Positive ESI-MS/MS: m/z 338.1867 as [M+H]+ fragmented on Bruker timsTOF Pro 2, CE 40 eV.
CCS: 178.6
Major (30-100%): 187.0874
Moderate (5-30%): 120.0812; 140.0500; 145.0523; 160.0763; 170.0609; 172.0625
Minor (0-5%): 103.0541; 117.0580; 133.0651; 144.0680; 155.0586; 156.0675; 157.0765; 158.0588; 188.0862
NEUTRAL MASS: 337.1790
FRAGMENTS: 187.0874 C11H11N2O+; 172.0625 C10H8N2O+; 170.0609 C11H8NO+
FORMULA: C20H23N3O2
RDBE: 11
GROUPS: methoxy; secondary amine; benzene ring; pyrazole
SMILES: O(C)c1ccc(-c2n[nH]cc2CNCC(OC)c2ccccc2)cc1
